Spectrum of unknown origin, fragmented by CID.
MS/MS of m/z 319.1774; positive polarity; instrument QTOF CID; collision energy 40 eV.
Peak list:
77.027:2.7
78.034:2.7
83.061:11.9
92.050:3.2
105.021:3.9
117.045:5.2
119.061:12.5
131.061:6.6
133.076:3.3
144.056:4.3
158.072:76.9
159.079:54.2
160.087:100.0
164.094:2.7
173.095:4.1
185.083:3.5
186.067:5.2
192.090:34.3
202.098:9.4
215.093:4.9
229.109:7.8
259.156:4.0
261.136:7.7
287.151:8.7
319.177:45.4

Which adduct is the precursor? [M+H]+
What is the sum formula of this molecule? C16H22N4O3
Functional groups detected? amide; methoxy; pyridine; imidazole
Tentative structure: COCCN(CCOC)C(=O)c1cc(-n2ccnc2C)ccn1
